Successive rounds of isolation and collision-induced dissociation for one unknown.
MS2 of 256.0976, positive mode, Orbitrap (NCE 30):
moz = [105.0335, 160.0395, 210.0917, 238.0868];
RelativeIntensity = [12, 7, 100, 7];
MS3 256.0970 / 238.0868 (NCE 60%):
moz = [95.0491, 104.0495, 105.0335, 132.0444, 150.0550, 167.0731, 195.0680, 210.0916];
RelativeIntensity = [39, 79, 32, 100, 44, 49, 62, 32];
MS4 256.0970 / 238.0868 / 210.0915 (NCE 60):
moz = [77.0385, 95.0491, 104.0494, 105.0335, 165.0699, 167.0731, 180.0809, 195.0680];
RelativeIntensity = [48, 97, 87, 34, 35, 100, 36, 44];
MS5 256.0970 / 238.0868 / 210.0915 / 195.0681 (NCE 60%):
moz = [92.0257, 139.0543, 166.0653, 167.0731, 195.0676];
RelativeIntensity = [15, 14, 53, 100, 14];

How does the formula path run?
C15H14NO3+, minus H2O gives C15H12NO2+, minus CO gives C14H12NO+, minus CH3 gives C13H9NO+
- Identify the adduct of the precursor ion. [M+H]+
- Which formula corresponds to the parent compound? C15H13NO3
- Best-matching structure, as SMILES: c1ccc(C(=O)c2cccc(CC(=O)O)c2N)cc1
- State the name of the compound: Amfenac
